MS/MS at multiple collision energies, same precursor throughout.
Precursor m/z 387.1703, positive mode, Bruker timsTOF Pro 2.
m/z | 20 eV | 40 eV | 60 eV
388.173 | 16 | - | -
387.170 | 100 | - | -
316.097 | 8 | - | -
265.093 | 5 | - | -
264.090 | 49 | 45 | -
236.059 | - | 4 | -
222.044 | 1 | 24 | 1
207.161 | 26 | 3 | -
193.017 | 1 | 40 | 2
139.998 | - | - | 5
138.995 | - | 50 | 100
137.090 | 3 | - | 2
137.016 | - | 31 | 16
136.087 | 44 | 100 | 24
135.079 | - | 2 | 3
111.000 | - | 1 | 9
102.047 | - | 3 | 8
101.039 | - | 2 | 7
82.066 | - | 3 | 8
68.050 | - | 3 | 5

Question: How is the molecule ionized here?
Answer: [M+H]+
Question: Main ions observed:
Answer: 264.090 C13H15ClN3O+; 222.044 C10H9ClN3O+; 207.161 C11H19N4+; 193.017 C9H6ClN2O+; 136.087 C7H10N3+
Question: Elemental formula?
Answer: C19H23ClN6O
Question: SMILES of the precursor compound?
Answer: CCCN(Cc1nnc(-c2ccccc2Cl)o1)Cc1nnc(C2CC2)n1C
